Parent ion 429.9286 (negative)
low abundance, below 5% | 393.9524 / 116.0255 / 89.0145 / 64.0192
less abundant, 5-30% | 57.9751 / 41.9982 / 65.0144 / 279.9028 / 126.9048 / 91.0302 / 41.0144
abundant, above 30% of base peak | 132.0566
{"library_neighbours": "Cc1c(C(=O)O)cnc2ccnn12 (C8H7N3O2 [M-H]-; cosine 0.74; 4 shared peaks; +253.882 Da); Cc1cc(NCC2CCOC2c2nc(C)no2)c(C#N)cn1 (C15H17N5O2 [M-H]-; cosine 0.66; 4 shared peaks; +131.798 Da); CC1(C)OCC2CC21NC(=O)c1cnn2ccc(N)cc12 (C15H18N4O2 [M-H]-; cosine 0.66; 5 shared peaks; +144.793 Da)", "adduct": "[M-H]-", "formula": "C14H11ClIN3OS", "diagnostic_ions": "126.9048 = iodide, 41.9982 = cyanate", "groups": "amide, benzene ring, pyridine, aryl chloride", "smiles": "Cc1ccnc(NC(=S)NC(=O)c2cc(I)ccc2Cl)c1", "name": "N-(2-chloro-5-iodobenzoyl)-N'-(4-methyl-2-pyridinyl)thiourea", "instrument": "Orbitrap ID-X, MSn scans merged into one pseudo-MS2", "collision_energy": "merged NCE 15/20/40/60"}
